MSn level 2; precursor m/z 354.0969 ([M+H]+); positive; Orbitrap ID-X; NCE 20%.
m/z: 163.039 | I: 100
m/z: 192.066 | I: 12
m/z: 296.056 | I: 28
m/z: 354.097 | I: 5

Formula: C19H15NO6
Name: Acenocoumarol
Smiles: CC(=O)CC(c1ccc([N+](=O)[O-])cc1)c1c(O)c2ccccc2oc1=O
